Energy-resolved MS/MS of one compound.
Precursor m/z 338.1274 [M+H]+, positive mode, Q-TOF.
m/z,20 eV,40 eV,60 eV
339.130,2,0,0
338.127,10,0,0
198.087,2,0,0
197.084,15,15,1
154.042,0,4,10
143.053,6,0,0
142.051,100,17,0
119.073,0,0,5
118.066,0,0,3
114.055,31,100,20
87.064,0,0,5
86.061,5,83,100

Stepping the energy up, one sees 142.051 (C6H8NO3+) lose its lead to 86.061 (C4H8NO+).
1. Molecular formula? C16H20ClN3O3
2. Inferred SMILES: O=C(CN1CCOCC1=O)N1CCN(c2cccc(Cl)c2)CC1
